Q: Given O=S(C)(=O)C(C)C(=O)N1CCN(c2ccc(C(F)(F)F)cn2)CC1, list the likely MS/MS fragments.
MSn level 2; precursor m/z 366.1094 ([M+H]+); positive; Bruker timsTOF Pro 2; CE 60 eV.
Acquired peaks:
[68.0494,93][C4H6N+] [78.9848,25][CH3O2S+] [98.0603,105][C5H8NO+] [99.0679,80][C5H9NO+] [146.0217,242][C6H3F3N+]
[148.0370,44][C6H5F3N+] [162.0525,66] [163.0483,488][C6H6F3N2+] [175.0482,517][C7H6F3N2+] [187.0483,999][C8H6F3N2+]
[189.0637,485][C8H8F3N2+] [201.0636,29][C9H8F3N2+] [213.0640,34][C10H8F3N2+] [215.0793,48][C10H10F3N2+] [216.0779,25]
Collision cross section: 172.2
